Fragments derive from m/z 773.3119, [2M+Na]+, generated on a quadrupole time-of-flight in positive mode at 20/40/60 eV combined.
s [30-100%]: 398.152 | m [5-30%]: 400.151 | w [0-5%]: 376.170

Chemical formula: C19H25N3O3S.
